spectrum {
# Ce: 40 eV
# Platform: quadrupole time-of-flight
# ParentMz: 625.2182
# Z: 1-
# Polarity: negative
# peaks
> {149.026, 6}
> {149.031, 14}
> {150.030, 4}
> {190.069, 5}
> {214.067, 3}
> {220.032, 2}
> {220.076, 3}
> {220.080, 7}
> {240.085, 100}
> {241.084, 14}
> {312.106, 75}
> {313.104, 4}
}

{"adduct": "[2M-H]-", "neutral_mass": "313.1126", "formula": "C15H17F2NO4", "fragments": "240.085 C12H12F2NO2-; 214.067 C13H9FNO-", "smiles": "O=C(O)CCN(Cc1cccc(F)c1F)C(=O)C1CCCO1"}
